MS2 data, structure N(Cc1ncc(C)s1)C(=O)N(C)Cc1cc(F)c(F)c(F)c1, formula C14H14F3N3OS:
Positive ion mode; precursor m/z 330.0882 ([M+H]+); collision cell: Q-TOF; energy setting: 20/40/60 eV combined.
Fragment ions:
72.0029 [2] 85.0108 [6] 112.0221 [100] [C5H6NS+] 114.0181 [5]
125.0201 [5] [C7H3F2+] 145.0265 [51] [C7H4F3+] 155.0279 [69] [C6H7N2OS+] 157.0244 [4]
176.0687 [9] [C8H9F3N+] 330.0888 [2] [C14H15F3N3OS+]
